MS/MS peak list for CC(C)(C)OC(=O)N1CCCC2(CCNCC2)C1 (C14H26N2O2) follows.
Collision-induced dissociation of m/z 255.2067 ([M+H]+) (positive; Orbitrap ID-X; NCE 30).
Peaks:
30-100%: 155.154 [C9H19N2+]. 5-30%: 199.144 [C10H19N2O2+], 138.128 [C9H16N+], 126.128 [C8H16N+]. 0-5%: 57.070 [C4H9+].
